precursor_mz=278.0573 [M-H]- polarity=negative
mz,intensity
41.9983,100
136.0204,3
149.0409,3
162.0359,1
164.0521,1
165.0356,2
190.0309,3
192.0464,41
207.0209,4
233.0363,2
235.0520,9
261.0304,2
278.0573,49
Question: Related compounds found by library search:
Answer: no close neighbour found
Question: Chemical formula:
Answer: C12H10FN3O4
Question: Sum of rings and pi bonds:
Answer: 9
Question: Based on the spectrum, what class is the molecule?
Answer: Imidazolidines
Question: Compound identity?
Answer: Fidarestat
Question: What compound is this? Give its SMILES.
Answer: NC(=O)C1CC2(NC(=O)NC2=O)c2cc(F)ccc2O1
Question: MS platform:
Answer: Orbitrap ID-X
Question: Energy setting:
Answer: 30% (normalized)
